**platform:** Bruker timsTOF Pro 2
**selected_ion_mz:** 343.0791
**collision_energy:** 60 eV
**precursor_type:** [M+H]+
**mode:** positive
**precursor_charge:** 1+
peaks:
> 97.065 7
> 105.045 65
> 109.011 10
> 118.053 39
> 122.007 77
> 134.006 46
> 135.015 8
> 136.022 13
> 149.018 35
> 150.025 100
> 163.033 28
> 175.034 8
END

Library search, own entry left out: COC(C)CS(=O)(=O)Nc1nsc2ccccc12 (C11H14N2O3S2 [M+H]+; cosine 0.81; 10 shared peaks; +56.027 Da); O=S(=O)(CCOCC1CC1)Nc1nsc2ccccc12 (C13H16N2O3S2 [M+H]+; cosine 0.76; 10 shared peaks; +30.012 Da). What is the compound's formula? C14H18N2O4S2. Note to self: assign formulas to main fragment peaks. 150.025 C7H6N2S+; 149.018 C7H5N2S+; 136.022 C7H6NS+; 135.015 C7H5NS+; 134.006 C7H4NS+. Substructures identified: methoxy, sulfonamide, benzene ring. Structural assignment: COC(CS(=O)(=O)Nc1nsc2ccccc12)C1CCOC1.
